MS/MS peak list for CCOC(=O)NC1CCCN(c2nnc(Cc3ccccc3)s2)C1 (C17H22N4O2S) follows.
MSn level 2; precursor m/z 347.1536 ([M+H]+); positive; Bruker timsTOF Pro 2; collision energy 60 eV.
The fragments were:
**strong (over 30%)** 91.055
**medium (5 to 30%)** 230.075 / 204.060 / 175.033 / 117.058
**weak (up to 5%)** 258.106 / 135.015 / 116.051 / 84.081 / 83.072 / 82.065 / 71.991
Collision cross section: 182.0
